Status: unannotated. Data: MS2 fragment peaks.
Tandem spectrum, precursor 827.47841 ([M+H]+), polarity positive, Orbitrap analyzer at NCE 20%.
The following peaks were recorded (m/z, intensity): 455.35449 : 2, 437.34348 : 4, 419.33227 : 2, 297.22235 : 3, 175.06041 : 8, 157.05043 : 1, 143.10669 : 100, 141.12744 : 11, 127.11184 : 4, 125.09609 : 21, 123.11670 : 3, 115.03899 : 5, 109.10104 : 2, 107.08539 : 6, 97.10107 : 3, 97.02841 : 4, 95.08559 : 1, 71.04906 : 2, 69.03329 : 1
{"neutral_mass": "826.4715", "precursor_ion": "C43H71O15+", "fragments": "175.06041 C7H11O5+, 143.10669 C8H15O2+, 141.12744 C9H17O+, 125.09609 C8H13O+, 107.08539 C8H11+", "formula": "C43H70O15", "rdbe": "9", "class": "Lipids and lipid-like molecules > Steroids and steroid derivatives > Steroidal glycosides", "groups": "ester, alcohol, glycoside, steroid-type tetracycle", "smiles": "CC(=O)OC1C(O)COC(OC2CCC34CC35CCC3(C)C(C6(C)CCC(C(C)(C)O)O6)C(O)CC3(C)C5CC(OC3OC(CO)C(O)C(O)C3O)C4C2(C)C)C1O", "name": "Isoastragaloside II"}
